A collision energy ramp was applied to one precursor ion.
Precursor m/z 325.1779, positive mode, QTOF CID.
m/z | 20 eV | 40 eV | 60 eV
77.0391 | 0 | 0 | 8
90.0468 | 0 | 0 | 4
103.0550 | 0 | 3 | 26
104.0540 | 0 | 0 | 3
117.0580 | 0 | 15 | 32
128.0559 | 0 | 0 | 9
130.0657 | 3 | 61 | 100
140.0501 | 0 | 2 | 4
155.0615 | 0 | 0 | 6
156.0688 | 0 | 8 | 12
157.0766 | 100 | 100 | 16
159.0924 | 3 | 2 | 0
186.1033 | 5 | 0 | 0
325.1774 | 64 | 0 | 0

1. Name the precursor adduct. [M+H]+
2. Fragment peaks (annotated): 157.0766 C10H9N2+, 156.0688 C10H8N2+
3. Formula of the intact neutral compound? C17H20N6O
4. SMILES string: O(C)C1CN(Cc2ccnn2-c2ccccc2)CC1c1c[nH]nn1
